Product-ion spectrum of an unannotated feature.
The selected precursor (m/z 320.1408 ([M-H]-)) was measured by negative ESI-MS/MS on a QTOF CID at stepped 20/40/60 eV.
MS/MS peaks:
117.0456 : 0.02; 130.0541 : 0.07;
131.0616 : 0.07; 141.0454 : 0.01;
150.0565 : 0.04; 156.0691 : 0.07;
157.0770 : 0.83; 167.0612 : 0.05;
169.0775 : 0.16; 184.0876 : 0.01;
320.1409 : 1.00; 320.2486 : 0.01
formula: C19H19N3O2
smiles: COc1cccc(C(=O)N2CCCC2c2nc3ccccc3[nH]2)c1
